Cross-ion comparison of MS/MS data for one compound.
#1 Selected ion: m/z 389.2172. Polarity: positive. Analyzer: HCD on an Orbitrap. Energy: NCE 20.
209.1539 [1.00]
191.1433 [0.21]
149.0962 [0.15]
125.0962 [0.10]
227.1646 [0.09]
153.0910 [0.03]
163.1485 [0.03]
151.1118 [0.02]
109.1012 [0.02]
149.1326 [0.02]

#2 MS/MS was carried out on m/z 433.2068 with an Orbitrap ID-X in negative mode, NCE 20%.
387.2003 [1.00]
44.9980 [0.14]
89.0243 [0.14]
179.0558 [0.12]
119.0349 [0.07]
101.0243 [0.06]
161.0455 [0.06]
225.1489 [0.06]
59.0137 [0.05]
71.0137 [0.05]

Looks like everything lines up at 388.2099 from 389.2172 as [M+H]+; 388.2086 from 433.2068 as [M+HCOO]- neutral.
Neutral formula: C19H32O8
Which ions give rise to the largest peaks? from the [M+HCOO]- precursor, 387.2003 C19H31O8-; 179.0558 C6H11O6-; 119.0349 C4H7O4-; 89.0243 C3H5O3-; 44.9980 CHO2-
Biosynthetic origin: Terpenoids; Apocarotenoids; Apocarotenoids(ε-)
2D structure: CC1(C)CC(=O)C=C(C)C1(O)CCC(C)OC1OC(CO)C(O)C(O)C1O
Which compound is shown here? icariside B5
Detected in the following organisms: Sarcandra glabra, Camellia sinensis
